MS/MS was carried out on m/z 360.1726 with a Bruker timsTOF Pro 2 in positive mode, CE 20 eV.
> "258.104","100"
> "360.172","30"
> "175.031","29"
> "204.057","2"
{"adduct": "[M+H]+", "neutral_mass": "359.1645", "formula": "C19H22FN3O3", "groups": "amide, benzene ring, piperidine, aryl fluoride", "smiles": "O=C(c1cc2nccnc2cc1F)N1CCC(OCC2CCCO2)CC1"}
